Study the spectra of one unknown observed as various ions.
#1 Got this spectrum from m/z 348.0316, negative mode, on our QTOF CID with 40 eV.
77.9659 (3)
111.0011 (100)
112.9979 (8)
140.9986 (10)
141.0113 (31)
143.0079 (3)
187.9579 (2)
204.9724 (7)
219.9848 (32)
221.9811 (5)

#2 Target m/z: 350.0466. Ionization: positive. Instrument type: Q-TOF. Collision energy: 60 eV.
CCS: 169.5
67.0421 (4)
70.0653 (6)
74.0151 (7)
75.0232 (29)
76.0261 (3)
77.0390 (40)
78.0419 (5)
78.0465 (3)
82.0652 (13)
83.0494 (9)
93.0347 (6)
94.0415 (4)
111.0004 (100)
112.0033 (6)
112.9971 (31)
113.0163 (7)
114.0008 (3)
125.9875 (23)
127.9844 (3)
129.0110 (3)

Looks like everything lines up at 349.0389 from 348.0316 as [M-H]-, 349.0393 from 350.0466 as [M+H]+ neutral.
Q: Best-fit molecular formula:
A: C13H16ClNO6S
Q: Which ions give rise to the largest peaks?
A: from the [M-H]- precursor, 219.9848 C7H7ClNO3S-; 204.9724 C7H6ClO3S-; 141.0113 C7H6ClO-; 111.0011 C6H4Cl-; 77.9659 NO2S-
Q: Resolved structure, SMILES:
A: COc1ccc(Cl)cc1S(=O)(=O)NC(C(=O)O)C1CCOC1
Q: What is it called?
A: 2-(5-chloro-2-methoxybenzenesulfonamido)-2-(oxolan-3-yl)acetic acid
